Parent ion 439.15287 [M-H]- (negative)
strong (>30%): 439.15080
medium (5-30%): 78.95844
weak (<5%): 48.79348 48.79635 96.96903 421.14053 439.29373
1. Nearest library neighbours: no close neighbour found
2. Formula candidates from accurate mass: C21H29O8P (+0.3 ppm), C20H25FN2O8 (+1.5 ppm), C13H26Cl2F4N8 (+1.8 ppm), C23H33ClO2S2 (-2.1 ppm), C16H31Cl2N6O2P (-4.9 ppm); 117 CHNOPSFCl formulas within 5 ppm
3. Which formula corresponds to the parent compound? C21H29O8P
4. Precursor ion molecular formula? C21H28O8P-
5. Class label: Pregnane steroids
6. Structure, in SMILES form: OC1(C(=O)COP(=O)(O)O)CCC2C3CCC4=CC(=O)C=CC4(C)C3C(O)CC21C
7. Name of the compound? Prednisolone phosphate
8. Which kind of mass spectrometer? Orbitrap ID-X
9. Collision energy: NCE 20
